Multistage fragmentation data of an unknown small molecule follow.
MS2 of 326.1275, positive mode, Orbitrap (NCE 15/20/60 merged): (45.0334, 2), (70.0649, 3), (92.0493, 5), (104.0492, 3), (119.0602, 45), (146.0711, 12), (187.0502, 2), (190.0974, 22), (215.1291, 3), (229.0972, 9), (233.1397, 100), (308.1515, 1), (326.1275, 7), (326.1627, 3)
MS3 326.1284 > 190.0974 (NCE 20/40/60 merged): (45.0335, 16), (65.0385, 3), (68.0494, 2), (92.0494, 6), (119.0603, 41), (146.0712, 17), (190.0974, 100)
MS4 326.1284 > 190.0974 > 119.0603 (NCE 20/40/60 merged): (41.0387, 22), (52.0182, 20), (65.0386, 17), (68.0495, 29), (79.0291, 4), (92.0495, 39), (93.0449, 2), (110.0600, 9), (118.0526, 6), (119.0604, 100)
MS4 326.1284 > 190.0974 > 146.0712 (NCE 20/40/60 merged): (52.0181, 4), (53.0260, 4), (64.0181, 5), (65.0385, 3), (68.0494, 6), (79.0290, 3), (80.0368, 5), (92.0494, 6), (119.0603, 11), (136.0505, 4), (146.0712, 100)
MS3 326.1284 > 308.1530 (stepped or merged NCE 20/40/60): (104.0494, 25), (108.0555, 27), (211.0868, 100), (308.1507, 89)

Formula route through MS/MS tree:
C13H20N5O3S+ -(C3H8N2O2S)-> C10H12N3O+ -(C3H5NO)-> C7H7N2+
C13H20N5O3S+ -(C3H8N2O2S)-> C10H12N3O+ -(C2H4O)-> C8H8N3+
Adduct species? [M+H]+
What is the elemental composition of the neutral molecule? C13H19N5O3S
SMILES: CNS(=O)(=O)N1CCN(C(=O)c2ccnc(C3CC3)n2)CC1
